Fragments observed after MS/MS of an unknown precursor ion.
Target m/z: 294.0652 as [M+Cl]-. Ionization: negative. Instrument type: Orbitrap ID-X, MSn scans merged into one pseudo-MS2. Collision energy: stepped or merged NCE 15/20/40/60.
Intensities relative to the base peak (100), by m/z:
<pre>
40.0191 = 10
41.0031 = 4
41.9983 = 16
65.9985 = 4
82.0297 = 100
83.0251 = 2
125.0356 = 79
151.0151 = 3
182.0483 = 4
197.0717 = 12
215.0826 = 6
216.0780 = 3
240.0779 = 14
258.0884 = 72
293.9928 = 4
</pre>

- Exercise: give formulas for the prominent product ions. 258.0884 C13H12N3O3-, 240.0779 C13H10N3O2-, 197.0717 C12H9N2O-, 125.0356 C5H5N2O2-, 41.9983 CNO-
- State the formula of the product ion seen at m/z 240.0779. C13H10N3O2-
- Which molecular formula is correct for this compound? C13H13N3O3
- Structure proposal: CC(=O)c1c(N)n(Cc2ccccc2)c(=O)[nH]c1=O
